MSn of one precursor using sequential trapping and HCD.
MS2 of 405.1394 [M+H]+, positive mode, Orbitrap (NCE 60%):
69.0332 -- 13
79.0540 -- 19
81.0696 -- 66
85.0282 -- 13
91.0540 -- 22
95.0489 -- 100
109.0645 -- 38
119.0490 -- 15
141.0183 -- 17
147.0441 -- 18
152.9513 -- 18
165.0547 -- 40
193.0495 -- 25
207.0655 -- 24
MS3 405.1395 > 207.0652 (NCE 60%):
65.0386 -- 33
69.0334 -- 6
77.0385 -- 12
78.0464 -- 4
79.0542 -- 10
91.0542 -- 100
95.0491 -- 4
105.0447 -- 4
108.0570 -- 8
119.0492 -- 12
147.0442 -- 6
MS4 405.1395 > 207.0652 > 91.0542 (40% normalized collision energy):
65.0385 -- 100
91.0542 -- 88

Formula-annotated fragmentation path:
C17H25O11+ -(C6H14O7)-> C11H11O4+ -(C4H4O4)-> C7H7+
FORMULA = C17H24O11
NP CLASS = Terpenoids > Monoterpenoids > Iridoids monoterpenoids
NAME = Hastatoside
SMILES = COC(=O)C1=COC(OC2OC(CO)C(O)C(O)C2O)C2C(C)CC(=O)C12O
